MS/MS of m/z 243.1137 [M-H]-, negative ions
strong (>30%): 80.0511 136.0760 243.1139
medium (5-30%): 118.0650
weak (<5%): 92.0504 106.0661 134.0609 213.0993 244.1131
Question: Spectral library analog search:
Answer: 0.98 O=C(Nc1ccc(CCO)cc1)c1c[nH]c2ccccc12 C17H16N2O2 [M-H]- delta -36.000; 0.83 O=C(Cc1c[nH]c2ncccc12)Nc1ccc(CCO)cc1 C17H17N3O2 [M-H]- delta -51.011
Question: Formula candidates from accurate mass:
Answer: C14H16N2O2 (-0.8 ppm), C7H16N8S (-3.6 ppm), C11H17FN2O3 (-5.5 ppm); 12 CHNOPSFCl formulas within 10 ppm
Question: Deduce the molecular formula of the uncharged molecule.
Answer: C14H16N2O2
Question: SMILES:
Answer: c1cc(CCO)ccc1NC(=O)c1cc[nH]c1C
Question: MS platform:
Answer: Bruker timsTOF Pro 2
Question: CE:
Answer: stepped 20/40/60 eV
Question: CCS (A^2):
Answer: 163.5
